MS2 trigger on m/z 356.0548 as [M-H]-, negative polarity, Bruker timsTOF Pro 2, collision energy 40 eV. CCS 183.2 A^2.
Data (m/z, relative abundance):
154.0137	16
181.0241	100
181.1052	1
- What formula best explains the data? C14H16FN3O3S2
- Structure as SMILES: Cc1cc2sc(NC(=O)NC3(C)CCS(=O)(=O)C3)nc2cc1F
